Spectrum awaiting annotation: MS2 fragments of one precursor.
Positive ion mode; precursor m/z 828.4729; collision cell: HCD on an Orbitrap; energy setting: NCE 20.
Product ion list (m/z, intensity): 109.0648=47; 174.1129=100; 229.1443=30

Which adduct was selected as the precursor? [M+H]+
Molecular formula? C42H69NO15
Predicted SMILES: COC1C(OC(C)=O)CC(=O)OC(C)CC=CC=CC(O)C(C)CC(CC=O)C1OC1OC(C)C(OC2CC(C)(O)C(OC(=O)CC(C)C)C(C)O2)C(N(C)C)C1O
Compound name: josamycin
